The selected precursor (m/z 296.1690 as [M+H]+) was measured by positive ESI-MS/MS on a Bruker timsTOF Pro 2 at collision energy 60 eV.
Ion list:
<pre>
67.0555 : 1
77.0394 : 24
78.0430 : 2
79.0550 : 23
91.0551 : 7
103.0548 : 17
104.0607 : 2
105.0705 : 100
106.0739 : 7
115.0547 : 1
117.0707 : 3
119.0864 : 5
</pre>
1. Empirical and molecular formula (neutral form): C16H25NO2S
2. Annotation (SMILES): Cc1cccc(C(C)(C)CNC2CCCS(=O)(=O)C2)c1
3. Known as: 3-{[2-methyl-2-(3-methylphenyl)propyl]amino}-1lambda6-thiane-1,1-dione
